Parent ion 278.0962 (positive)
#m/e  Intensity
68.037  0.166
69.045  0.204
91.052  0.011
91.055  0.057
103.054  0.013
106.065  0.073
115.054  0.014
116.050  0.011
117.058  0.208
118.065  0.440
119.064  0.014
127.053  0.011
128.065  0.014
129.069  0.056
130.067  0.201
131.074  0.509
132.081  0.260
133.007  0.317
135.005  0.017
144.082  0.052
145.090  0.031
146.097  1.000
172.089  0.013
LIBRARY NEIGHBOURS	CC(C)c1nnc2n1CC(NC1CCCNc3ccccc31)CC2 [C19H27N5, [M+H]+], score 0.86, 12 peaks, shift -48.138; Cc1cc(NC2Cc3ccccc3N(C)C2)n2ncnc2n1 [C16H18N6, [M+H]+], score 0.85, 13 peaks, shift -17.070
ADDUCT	[M+H]+
FORMULA	C13H15N3O2S
FRAGMENTS	146.097 C10H12N+; 133.007 C3H5N2O2S+; 132.081 C9H10N+; 131.074 C9H9N+; 130.067 C9H8N+; 118.065 C8H8N+; 117.058 C8H7N+; 69.045 C3H5N2+
GROUPS	aniline nitrogen, sulfonamide, benzene ring, pyrazole
SMILES	c1cccc2c1CC(C)CN2S(=O)(=O)c1cn[nH]c1
INSTRUMENT	Bruker timsTOF Pro 2
COLLISION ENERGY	40 eV
CCS	165.7
